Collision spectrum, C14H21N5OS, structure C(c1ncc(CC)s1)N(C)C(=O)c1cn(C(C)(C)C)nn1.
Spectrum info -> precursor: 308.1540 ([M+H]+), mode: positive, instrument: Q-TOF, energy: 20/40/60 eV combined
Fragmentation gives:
**DOMINANT (over 30%)** 252.0916 [C10H14N5OS+] 126.0376 [C6H8NS+]
**INTERMEDIATE (5 to 30%)** 308.1540 [C14H22N5OS+] 237.1061 224.0857 181.0433 [C8H9N2OS+] 153.0484 [C7H9N2S+] 99.0267
**MINOR (up to 5%)** 193.0432 155.0639 [C7H11N2S+] 127.0618 [C4H7N4O+] 114.0377 [C5H8NS+] 111.0557 97.0110 [C5H5S+] 65.0391
